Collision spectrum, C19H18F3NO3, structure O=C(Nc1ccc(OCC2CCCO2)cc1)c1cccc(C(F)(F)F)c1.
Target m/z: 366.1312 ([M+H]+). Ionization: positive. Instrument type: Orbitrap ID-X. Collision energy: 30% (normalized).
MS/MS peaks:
85.0646,999 = C5H9O+;67.0541,486 = C5H7+;282.0739,369 = C14H11F3NO2+;57.0698,276 = C4H9+;43.0178,271 = C2H3O+;173.0209,156 = C8H4F3O+;126.0370,147;366.1310,52 = C19H19F3NO3+
